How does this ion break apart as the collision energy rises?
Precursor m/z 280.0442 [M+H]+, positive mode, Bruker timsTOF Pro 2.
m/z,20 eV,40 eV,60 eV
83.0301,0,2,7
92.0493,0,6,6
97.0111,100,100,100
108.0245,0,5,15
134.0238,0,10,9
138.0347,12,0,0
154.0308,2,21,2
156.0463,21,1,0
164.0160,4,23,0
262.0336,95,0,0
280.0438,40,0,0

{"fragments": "262.0336 C13H9FNO2S+; 156.0463 C7H7FNO2+; 154.0308 C7H5FNO2+; 138.0347 C7H5FNO+; 134.0238 C7H4NO2+; 108.0245 C6H3FN+; 97.0111 C5H5S+", "formula": "C13H10FNO3S", "smiles": "O=C(Cc1ccsc1)Nc1ccc(F)c(C(=O)O)c1", "name": "2-fluoro-5-[2-(thiophen-3-yl)acetamido]benzoic acid"}
